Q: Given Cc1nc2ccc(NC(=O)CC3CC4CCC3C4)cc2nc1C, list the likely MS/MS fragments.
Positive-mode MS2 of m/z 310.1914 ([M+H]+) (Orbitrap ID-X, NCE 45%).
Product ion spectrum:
strong (>30%): 174.1026
medium (5-30%): 310.1914 175.0867 85.0521
